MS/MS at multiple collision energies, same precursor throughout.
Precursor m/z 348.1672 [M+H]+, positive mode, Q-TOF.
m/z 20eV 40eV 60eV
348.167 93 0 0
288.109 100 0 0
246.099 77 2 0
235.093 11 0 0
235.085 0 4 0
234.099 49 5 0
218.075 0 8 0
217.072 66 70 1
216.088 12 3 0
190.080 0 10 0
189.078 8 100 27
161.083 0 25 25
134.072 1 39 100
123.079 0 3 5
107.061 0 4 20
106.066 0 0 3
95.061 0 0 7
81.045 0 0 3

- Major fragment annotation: 288.109 C13H14N5O3+; 246.099 C11H12N5O2+; 234.099 C10H12N5O2+; 217.072 C10H9N4O2+; 216.088 C10H10N5O+; 189.078 C9H9N4O+; 161.083 C8H9N4+; 107.061 C6H7N2+
- Candidate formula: C16H21N5O4
- Connectivity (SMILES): c1(-n2[nH]c(C(=O)NCCC(=O)OCCC)cc2=O)nc(C)cc(C)n1
